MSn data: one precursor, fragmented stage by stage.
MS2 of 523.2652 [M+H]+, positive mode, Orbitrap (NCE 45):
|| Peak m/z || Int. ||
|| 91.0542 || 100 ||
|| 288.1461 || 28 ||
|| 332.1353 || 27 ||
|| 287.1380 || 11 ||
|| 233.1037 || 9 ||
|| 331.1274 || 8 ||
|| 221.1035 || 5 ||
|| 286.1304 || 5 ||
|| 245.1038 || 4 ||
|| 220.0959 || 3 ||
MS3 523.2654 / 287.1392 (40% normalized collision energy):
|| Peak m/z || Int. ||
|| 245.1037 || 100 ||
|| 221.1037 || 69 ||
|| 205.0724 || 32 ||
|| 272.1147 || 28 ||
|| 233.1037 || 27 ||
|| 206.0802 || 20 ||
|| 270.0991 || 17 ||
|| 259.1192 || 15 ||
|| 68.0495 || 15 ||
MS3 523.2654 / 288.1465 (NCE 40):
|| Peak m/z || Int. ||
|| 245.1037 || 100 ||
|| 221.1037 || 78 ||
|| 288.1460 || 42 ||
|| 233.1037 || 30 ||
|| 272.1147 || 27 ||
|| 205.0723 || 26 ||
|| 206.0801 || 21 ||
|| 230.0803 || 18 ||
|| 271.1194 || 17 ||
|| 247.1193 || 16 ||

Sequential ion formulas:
C27H35N6O5+, minus C11H16N4O2 gives C16H19N2O3+
C27H35N6O5+, minus C13H17NO3 gives C14H18N5O2+
Deduce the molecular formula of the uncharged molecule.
C27H34N6O5
2D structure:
COc1cc2nc(N3CCN(C(=O)OCc4ccccc4)C(C(=O)NC(C)(C)C)C3)nc(N)c2cc1OC
